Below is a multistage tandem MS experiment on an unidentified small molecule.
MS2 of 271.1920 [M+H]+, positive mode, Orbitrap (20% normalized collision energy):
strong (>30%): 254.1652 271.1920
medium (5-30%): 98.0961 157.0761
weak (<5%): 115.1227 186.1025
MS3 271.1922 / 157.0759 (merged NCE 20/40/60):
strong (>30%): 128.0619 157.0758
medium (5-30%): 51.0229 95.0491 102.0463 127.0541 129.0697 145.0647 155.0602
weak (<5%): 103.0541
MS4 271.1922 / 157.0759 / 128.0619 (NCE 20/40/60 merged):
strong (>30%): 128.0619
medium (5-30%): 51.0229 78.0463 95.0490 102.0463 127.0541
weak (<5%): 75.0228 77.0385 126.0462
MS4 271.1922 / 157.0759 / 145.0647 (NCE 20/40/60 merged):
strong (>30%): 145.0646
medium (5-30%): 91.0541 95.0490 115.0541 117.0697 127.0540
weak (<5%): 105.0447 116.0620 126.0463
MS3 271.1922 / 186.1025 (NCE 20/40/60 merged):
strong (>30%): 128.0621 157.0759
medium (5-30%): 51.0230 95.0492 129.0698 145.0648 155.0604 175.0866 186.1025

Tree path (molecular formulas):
C16H23N4+, minus C6H14N2 gives C10H9N2+, minus HN2 gives C10H8+
C16H23N4+, minus C5H11N gives C11H12N3+
FORMULA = C16H22N4
SMILES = CC1CC(N)CCN1Cc1cc(-c2ccccc2)n[nH]1
